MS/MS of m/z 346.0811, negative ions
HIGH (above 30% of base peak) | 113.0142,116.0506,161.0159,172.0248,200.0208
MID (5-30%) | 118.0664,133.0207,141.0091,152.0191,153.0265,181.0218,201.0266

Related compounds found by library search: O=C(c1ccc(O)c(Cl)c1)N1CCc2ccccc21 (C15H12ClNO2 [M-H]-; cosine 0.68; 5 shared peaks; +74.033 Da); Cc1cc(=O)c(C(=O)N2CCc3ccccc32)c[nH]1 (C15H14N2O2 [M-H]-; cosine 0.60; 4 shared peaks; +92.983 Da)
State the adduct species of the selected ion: [M-H]-
Neutral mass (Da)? 347.0882
Formula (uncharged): C17H12F3N3O2
Fragmentation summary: 200.0208 C8H3F3N2O-, 172.0248 C7H3F3N2-, 116.0506 C8H6N-
Proposed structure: O=C(Nc1cccc2oc(C(F)(F)F)nc12)C1CC1c1cccnc1
Which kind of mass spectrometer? Bruker timsTOF Pro 2
Which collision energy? 60 eV
CCS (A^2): 181.1
